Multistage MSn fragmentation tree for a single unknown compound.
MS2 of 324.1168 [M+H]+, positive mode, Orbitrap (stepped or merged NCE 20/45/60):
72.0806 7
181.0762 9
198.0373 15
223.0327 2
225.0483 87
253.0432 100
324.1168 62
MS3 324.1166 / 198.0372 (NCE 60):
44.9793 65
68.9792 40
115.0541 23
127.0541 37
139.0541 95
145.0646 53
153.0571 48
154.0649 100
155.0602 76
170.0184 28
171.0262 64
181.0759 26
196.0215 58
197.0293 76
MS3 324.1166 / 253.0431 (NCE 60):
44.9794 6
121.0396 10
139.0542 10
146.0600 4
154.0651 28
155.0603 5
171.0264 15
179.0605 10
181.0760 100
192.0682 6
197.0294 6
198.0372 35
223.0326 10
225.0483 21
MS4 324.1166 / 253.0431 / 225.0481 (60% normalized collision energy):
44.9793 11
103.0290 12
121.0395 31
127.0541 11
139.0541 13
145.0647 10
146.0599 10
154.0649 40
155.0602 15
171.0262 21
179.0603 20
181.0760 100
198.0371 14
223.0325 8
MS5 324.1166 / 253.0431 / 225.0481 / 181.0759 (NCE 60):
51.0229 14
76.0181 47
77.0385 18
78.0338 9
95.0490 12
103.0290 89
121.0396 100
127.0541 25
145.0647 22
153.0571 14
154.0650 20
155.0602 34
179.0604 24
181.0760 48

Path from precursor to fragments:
C18H18N3OS+, minus C4H9N gives C14H9N2OS+, minus CO gives C13H9N2S+, minus CS gives C12H9N2+
Formula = C18H17N3OS
Smiles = Nc1c(C(=O)N2CCCC2)sc2nc(-c3ccccc3)ccc12
